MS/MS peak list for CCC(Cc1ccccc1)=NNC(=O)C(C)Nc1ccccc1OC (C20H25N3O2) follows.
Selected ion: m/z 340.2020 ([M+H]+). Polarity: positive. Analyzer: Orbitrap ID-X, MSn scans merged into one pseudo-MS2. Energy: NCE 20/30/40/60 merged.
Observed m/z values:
# high (over 30%)
150.0912 [C9H12NO+], 120.0443 [C7H6NO+], 217.1335 [C13H17N2O+], 124.0755 [C7H10NO+]
# mid (5 to 30%)
65.0385 [C5H5+], 91.0541 [C7H7+], 121.0521 [C7H7NO+], 146.0963 [C10H12N+], 126.0786 [C6H10N2O+], 109.0521 [C6H7NO+], 340.2012 [C20H26N3O2+], 118.0649 [C8H8N+], 163.1228 [C10H15N2+], 125.0708 [C6H9N2O+], 129.0697 [C10H9+], 144.0806 [C10H10N+], 93.0334 [C6H5O+], 189.1385 [C12H17N2+], 117.0571 [C8H7N+], 128.0619 [C10H8+]
